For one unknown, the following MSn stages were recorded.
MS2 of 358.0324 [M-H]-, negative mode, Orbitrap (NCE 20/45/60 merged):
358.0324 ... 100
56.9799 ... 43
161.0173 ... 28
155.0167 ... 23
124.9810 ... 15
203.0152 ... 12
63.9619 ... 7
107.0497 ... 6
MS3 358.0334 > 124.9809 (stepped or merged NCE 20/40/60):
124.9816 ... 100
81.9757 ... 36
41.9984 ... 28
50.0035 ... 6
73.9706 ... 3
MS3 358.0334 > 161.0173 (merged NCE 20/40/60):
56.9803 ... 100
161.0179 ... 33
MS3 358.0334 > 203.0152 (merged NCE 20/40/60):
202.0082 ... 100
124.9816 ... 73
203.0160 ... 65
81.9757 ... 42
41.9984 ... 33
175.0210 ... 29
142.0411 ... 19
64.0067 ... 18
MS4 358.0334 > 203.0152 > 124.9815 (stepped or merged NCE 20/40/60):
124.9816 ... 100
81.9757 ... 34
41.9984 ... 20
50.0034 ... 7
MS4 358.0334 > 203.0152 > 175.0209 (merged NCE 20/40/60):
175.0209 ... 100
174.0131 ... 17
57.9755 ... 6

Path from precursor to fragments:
C16H12N3O3S2- -(C12H11NO2S)-> C4HN2OS-
C16H12N3O3S2- -(C8H7NO3S)-> C8H5N2S-
- Neutral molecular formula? C16H13N3O3S2
- Assigned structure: Cc1ccc(S(=O)(=O)NC(=O)c2csc(-c3ccccn3)n2)cc1
